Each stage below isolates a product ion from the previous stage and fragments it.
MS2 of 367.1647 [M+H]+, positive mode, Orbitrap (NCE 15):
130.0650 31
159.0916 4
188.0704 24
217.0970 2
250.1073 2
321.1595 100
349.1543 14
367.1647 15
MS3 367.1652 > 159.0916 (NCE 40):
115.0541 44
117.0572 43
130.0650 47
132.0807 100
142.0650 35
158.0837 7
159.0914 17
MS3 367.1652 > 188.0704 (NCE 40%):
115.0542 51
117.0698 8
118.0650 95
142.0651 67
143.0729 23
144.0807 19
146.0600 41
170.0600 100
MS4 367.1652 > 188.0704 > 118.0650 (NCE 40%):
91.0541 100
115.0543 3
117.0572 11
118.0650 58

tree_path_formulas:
C21H23N2O4+ -(C11H12O4)-> C10H11N2+
C21H23N2O4+ -(C10H13NO2)-> C11H10NO2+ -(C3H2O2)-> C8H8N+
{"formula": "C21H22N2O4", "smiles": "Cc1ccc(C)c(OCC(=O)NC(Cc2c[nH]c3ccccc23)C(=O)O)c1", "name": "2-[2-(2,5-dimethylphenoxy)acetamido]-3-(1H-indol-3-yl)propanoicacid"}
